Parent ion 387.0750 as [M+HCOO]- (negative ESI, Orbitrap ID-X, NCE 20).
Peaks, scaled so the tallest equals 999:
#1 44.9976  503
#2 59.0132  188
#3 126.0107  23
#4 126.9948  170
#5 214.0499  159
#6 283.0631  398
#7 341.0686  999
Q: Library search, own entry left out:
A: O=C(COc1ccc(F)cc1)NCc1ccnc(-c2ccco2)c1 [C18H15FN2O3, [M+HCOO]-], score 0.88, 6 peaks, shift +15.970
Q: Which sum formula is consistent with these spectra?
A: C18H15ClN2O3
Q: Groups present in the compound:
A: amide; benzene ring; pyridine; furan; aryl chloride
Q: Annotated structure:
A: O=C(COc1ccc(Cl)cc1)NCc1cncc(-c2ccco2)c1
